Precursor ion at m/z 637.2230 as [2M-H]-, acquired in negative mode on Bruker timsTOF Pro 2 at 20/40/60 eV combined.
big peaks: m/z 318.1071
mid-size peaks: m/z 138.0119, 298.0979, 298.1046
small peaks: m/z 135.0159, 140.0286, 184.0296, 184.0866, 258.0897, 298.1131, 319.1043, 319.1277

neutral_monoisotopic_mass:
319.1144
Which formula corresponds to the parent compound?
C13H16F3N3O3
Which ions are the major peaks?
318.1071 C13H15F3N3O3-
Key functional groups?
amide, alcohol, imidazole, trifluoromethyl
Title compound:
N-[(1R,3R)-3-hydroxy-7-oxaspiro[3.5]nonan-1-yl]-5-(trifluoromethyl)-1H-imidazole-4-carboxamide
Best-matching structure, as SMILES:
O=C(NC1CC(O)C12CCOCC2)c1nc[nH]c1C(F)(F)F
